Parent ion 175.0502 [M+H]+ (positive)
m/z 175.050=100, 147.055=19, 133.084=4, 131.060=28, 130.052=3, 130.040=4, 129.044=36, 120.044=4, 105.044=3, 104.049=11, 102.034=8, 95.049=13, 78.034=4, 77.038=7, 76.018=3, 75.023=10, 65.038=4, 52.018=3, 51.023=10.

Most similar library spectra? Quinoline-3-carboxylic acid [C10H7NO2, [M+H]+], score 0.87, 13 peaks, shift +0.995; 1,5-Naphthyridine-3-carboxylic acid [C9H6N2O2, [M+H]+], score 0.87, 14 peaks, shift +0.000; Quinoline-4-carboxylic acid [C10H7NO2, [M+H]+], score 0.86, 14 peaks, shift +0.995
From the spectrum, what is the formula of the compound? C9H6N2O2
Fragment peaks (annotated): 147.055 C8H7N2O+; 131.060 C8H7N2+; 129.044 C8H5N2+
Determine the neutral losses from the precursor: CO (carbon monoxide) to 147.055; CO2 (carbon dioxide) to 131.060; CH2O2 (formic acid (or H2O + CO)) to 129.044
Diagnostic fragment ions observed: 77.038 = phenyl
Molecular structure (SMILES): c1cc2nccnc2cc1C(=O)O
Exam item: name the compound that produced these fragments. Quinoxaline-6-carboxylic acid
Instrument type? Orbitrap ID-X, MSn scans merged into one pseudo-MS2
Which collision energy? stepped or merged NCE 20/40/45/60
